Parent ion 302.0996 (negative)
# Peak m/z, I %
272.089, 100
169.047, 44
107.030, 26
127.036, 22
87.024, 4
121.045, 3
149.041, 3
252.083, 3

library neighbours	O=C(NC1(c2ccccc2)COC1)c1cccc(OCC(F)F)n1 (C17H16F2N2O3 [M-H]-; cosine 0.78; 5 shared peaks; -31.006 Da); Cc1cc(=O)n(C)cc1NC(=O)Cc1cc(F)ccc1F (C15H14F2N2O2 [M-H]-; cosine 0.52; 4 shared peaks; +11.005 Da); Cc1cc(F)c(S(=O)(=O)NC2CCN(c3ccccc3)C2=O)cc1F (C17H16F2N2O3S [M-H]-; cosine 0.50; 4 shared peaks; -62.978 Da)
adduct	[M-H]-
candidate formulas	C17H15F2NO2 (-0.7 ppm), C8H18FN3O8 (-3.0 ppm), C12H15F6NO (+3.6 ppm), C13H11F2N7 (+8.2 ppm), C9H20ClF2N5S (-9.0 ppm); 45 CHNOPSFCl formulas within 10 ppm
formula	C17H15F2NO2
groups	amide, benzene ring
smiles	O=C(NC1(c2ccccc2)COC1)c1ccc(C(F)F)cc1
instrument	Bruker timsTOF Pro 2
collision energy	stepped 20/40/60 eV
ccs	182.4
